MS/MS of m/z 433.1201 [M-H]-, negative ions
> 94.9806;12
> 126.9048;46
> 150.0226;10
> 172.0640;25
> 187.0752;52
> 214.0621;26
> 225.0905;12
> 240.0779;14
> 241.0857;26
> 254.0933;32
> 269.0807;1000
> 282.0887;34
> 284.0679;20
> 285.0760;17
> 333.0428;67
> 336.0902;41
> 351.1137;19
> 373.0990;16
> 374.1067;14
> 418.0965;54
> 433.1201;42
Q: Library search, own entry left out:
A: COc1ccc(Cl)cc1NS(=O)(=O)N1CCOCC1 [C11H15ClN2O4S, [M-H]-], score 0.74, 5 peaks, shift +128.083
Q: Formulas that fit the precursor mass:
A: C17H29Cl2FO7 (-0.1 ppm), C17H22ClF3N6S (+1.5 ppm), C17H24F6N2S2 (-2.6 ppm), C19H22N4O6S (+3.2 ppm), C20H26F3O3PS (-4.3 ppm); 129 CHNOPSFCl formulas within 5 ppm
Q: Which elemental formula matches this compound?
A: C19H22N4O6S
Q: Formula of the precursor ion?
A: C19H21N4O6S-
Q: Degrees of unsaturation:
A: 11
Q: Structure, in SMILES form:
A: COc1ccc(-c2c(C)nn3c2NC(=O)CCC3=O)cc1S(=O)(=O)N1CCOCC1
Q: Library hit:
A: 3-[4-METHOXY-3-(MORPHOLINE-4-SULFONYL)PHENYL]-2-METHYL-4H,5H,6H,7H,8H-PYRAZOLO[1,5-A][1,3]DIAZEPINE-5,8-DIONE
Q: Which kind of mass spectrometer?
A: Orbitrap ID-X
Q: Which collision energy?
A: NCE 45
